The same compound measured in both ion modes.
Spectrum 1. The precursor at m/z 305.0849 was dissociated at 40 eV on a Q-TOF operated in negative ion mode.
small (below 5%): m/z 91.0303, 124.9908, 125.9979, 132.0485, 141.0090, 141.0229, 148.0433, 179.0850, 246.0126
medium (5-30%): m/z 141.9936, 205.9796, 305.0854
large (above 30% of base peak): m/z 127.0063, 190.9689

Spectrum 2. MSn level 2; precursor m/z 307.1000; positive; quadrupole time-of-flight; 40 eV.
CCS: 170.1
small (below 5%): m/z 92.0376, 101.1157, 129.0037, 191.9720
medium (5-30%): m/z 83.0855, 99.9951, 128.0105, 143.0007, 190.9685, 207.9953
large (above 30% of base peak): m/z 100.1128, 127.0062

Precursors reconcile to 306.0922 from 305.0849 as [M-H]-, 306.0927 from 307.1000 as [M+H]+.
- Give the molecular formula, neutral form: C11H19ClN4O2S
- For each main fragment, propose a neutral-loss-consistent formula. from the [M-H]- precursor, 205.9796 C5H5ClN3O2S-, 190.9689 C5H4ClN2O2S-, 127.0063 C5H4ClN2-
- SMILES: CC(C)C(C)(CN)NS(=O)(=O)c1cc(Cl)cnc1N
